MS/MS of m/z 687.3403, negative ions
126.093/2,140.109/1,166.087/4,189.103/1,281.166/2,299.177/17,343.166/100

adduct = [2M-H]-
formula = C19H24N2O4
name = 2-[2-(2-oxoazocan-1-yl)acetyl]-1,2,3,4-tetrahydroisoquinoline-5-carboxylic acid
smiles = O=C(O)c1cccc2c1CCN(C(=O)CN1CCCCCCC1=O)C2
instrument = Bruker timsTOF Pro 2
collision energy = stepped 20/40/60 eV
ccs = 250.3
